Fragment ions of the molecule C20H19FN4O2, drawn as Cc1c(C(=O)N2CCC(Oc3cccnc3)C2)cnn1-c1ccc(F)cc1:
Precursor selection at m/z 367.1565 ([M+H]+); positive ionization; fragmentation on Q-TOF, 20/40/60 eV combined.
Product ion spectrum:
95.030, 0.02 (C6H4F+) | 96.045, 0.46 | 134.041, 0.04 | 136.056, 0.07 | 148.056, 0.05 | 151.067, 0.03 | 160.045, 0.02 (C9H5FN2+) | 163.041, 0.02 | 174.059, 0.02 (C10H7FN2+) | 175.067, 0.05 (C10H8FN2+) | 203.062, 1.00 (C11H8FN2O+) | 272.120, 0.27 (C15H15FN3O+) | 367.157, 0.46 (C20H20FN4O2+)
